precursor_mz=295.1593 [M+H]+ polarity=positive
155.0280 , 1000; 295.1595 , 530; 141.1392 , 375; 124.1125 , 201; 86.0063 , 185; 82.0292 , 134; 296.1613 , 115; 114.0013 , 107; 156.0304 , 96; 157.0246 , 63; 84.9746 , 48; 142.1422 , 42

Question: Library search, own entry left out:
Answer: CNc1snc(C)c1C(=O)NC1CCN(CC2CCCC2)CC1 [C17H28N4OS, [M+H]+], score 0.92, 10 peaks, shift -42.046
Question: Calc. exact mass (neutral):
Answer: 294.1514
Question: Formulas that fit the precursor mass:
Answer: C14H22N4OS (+2.0 ppm), C13H24ClFN2O2 (+3.4 ppm), C16H23ClN2O (+7.2 ppm); 20 CHNOPSFCl formulas within 10 ppm
Question: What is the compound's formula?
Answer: C14H22N4OS
Question: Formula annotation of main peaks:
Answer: 155.0280 C6H7N2OS+, 141.1392 C8H17N2+, 124.1125 C8H14N+
Question: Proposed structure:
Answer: CNc1snc(C)c1C(=O)NC1CCN(C2CC2)CC1
Question: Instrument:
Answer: Bruker timsTOF Pro 2
Question: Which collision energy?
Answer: stepped 20/40/60 eV
Question: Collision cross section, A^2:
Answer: 169.1
